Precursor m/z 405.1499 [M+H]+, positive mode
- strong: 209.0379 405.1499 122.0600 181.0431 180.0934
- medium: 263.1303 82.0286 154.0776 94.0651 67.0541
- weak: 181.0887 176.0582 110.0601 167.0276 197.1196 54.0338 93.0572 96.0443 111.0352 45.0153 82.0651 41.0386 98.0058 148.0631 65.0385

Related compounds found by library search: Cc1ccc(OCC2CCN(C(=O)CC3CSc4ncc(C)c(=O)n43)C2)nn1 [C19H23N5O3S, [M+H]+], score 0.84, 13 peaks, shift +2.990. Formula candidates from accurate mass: C16H23F2N4O4P (+0.3 ppm), C18H21FN6O2S (-1.1 ppm), C20H22ClFN4O2 (+2.7 ppm); 80 CHNOPSFCl formulas within 5 ppm. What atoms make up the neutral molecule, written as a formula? C18H21FN6O2S. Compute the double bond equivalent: 11. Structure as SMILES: Cc1ncnc(N2CCN(C(=O)CC3CSc4ncc(C)c(=O)n43)CC2)c1F. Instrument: Orbitrap ID-X, MSn scans merged into one pseudo-MS2. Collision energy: stepped or merged NCE 15/20/40/60.
